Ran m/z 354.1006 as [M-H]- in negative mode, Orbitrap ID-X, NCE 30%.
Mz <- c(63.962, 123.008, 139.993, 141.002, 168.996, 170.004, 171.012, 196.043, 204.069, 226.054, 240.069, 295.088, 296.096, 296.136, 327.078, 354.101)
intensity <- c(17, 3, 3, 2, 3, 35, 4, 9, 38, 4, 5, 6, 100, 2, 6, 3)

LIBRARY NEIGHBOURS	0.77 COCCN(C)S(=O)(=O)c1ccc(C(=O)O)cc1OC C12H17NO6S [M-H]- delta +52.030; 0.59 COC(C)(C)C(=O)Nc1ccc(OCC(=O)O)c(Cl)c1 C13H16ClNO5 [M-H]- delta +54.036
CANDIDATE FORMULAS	C17H22FNO2S2 (+0.8 ppm), C11H19ClF5N3O2 (-2.0 ppm), C11H15FN9O2P (+2.4 ppm), C14H23F2NO3S2 (-2.4 ppm), C16H21NO6S (-3.0 ppm); 41 CHNOPSFCl formulas within 5 ppm
FORMULA	C16H21NO6S
RDBE	7
SMILES	COc1cc(C(=O)O)ccc1S(=O)(=O)N(CC1CCOC1)C1CC1
